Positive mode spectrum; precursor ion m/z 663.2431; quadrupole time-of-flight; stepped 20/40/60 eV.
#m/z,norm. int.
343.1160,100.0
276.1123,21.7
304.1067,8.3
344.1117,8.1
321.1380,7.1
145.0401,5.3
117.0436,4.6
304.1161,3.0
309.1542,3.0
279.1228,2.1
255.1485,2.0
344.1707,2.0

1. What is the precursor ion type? [2M+Na]+
2. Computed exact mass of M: 320.1273
3. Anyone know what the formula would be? C18H16N4O2
4. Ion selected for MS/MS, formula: C36H32N8NaO4+
5. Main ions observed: 343.1160 C18H16N4NaO2+; 276.1123 C17H14N3O+; 145.0401 C8H5N2O+; 117.0436 C7H5N2+
6. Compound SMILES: NC(=O)C1Cc2ccccc2CN1C(=O)c1ccc2cc[nH]c2n1
